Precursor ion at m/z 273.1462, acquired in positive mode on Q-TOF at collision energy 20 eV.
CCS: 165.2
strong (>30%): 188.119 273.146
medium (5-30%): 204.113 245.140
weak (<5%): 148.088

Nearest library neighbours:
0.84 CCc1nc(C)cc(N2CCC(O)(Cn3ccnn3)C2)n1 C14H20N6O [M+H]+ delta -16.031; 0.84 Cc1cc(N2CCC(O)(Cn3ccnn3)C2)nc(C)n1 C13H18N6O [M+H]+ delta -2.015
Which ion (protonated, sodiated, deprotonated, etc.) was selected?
[M+H]+
What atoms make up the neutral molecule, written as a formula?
C13H16N6O
Write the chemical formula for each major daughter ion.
204.113 C11H14N3O+; 188.119 C11H14N3+
What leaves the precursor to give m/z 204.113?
C2H3N3
Canonical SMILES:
n1(C2CN(c3cc(C4CC4)ncn3)CC2O)ccnn1
Name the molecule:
rac-(3R,4R)-1-(6-cyclopropylpyrimidin-4-yl)-4-(1H-1,2,3-triazol-1-yl)pyrrolidin-3-ol
